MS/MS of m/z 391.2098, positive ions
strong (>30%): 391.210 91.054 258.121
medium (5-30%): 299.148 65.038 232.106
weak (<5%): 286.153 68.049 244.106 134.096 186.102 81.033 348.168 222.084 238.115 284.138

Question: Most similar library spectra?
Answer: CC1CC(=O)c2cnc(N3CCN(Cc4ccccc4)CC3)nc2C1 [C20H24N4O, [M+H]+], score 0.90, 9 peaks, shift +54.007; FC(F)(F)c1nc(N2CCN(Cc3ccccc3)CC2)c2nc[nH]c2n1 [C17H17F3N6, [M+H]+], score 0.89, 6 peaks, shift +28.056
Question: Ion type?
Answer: [M+H]+
Question: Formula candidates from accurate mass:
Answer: C11H23F5N10 (-0.5 ppm), C21H25F3N4 (-1.6 ppm), C18H31F5OS (+2.4 ppm); 37 CHNOPSFCl formulas within 5 ppm
Question: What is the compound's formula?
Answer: C21H25F3N4
Question: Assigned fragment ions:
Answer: 299.148 C14H18F3N4+, 258.121 C12H15F3N3+, 232.106 C10H13F3N3+, 91.054 C7H7+, 65.038 C5H5+
Question: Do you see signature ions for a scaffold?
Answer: 91.054 = benzyl/tropylium
Question: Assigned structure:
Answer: FC(F)(F)c1nc(N2CCN(Cc3ccccc3)CC2)nc2c1CCCCC2
Question: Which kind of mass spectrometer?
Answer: Orbitrap ID-X, MSn scans merged into one pseudo-MS2
Question: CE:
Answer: merged NCE 20/30/40/60
